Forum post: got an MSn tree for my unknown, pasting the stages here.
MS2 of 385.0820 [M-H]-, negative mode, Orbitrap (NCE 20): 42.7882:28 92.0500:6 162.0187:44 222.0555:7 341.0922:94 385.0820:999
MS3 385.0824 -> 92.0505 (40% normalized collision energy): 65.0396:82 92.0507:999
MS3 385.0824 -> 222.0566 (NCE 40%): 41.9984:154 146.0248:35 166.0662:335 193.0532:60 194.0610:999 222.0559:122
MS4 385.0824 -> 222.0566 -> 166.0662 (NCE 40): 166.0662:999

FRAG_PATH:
C22H13N2O5- -(C16H7NO5)-> C6H6N-
C22H13N2O5- -(C8H5NO3)-> C14H8NO2- -(C2O2)-> C12H8N-
{"formula": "C22H14N2O5", "smiles": "O=C(O)c1cccc(NC(=O)c2ccc3c(c2)C(=O)N(c2ccccc2)C3=O)c1"}
